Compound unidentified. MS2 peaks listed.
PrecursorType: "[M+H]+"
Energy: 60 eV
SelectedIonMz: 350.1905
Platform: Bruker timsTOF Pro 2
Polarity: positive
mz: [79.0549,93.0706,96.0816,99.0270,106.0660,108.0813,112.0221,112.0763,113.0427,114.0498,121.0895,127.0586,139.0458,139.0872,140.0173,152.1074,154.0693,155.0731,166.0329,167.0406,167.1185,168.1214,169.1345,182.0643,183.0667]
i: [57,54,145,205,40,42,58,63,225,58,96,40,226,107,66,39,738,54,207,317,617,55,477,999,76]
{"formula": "C18H27N3O2S", "smiles": "Cc1sc(CC(=O)N2CCC3(CCN(C)C3=O)CC2)nc1C(C)C"}
